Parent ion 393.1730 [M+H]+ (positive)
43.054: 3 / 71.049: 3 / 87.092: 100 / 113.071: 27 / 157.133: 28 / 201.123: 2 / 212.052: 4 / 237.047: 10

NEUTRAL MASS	392.1660
FORMULA	C19H22F2N4O3
FRAGMENTS	237.047 C11H7F2N2O2+, 157.133 C8H17N2O+, 113.071 C5H9N2O+, 87.092 C4H11N2+
SMILES	CC(C)C(=O)N1CCN(C(=O)NCc2cc(-c3ccc(F)cc3F)on2)CC1
INSTRUMENT	Orbitrap ID-X
COLLISION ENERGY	NCE 30
